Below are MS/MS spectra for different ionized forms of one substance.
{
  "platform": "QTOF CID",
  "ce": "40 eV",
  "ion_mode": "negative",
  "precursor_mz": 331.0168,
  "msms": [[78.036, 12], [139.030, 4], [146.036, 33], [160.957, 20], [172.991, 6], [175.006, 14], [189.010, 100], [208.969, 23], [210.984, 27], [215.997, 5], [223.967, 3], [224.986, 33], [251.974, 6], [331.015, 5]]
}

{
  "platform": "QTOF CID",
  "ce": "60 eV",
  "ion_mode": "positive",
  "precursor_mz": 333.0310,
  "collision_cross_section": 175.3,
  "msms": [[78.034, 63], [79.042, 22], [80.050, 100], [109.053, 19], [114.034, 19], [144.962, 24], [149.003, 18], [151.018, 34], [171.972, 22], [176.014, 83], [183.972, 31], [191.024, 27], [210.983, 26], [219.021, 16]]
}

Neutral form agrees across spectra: 332.0241 from 331.0168 as [M-H]-, 332.0237 from 333.0310 as [M+H]+.
1. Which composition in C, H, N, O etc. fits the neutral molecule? C15H10Cl2N4O
2. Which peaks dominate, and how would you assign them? from the [M-H]- precursor, 210.984 C9H5Cl2N2-; 208.969 C9H3Cl2N2-; 175.006 C9H4ClN2-; 172.991 C9H2ClN2-; 78.036 C5H4N-
3. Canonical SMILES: O=C(Nc1ccn(-c2ccc(Cl)cc2Cl)n1)c1cccnc1
4. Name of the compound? N-[1-(2,4-dichlorophenyl)-1H-pyrazol-3-yl]pyridine-3-carboxamide
